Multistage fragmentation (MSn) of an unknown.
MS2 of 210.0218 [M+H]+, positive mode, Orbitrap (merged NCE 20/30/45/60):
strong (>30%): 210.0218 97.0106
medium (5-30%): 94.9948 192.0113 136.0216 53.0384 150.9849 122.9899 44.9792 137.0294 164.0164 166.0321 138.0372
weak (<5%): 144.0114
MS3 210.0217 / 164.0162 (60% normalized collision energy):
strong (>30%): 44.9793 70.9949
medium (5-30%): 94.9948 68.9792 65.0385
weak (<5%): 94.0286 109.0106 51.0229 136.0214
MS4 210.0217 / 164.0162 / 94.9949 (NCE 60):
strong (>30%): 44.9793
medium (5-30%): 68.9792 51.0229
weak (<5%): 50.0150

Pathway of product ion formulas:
C9H8NO3S+, minus CH2O2 gives C8H6NOS+
- Formula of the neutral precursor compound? C9H7NO3S
- Give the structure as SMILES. Cc1nc(-c2cc(C(=O)O)co2)cs1
